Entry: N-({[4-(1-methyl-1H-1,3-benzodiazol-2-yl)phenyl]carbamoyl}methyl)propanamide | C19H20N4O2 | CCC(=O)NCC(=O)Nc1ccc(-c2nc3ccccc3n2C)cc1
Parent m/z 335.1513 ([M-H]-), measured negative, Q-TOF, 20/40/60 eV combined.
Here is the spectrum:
peak_mz, norm. int., annotation
207.081, 999, 
222.104, 769, C14H12N3-
335.152, 424, C19H19N4O2-
279.126, 410, C16H15N4O-
180.069, 117, 
112.040, 67, C5H6NO2-
234.069, 27, C14H8N3O-
206.072, 20, C13H8N3-
